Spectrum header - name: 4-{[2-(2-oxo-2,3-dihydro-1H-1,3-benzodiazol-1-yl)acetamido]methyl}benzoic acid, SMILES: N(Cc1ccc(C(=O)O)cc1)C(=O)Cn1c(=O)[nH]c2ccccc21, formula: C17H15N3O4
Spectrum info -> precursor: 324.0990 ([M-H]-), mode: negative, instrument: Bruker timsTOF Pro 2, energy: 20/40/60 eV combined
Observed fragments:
large [>30%]	324.100 [C17H14N3O4-], 145.041 [C8H5N2O-], 117.046 [C7H5N2-]
medium [5-30%]	133.041 [C7H5N2O-], 147.056 [C8H7N2O-], 280.109 [C16H14N3O2-], 173.036 [C9H5N2O2-], 132.033 [C7H4N2O-]
small [<5%]	176.036 [C9H6NO3-]
Collision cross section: 165.4
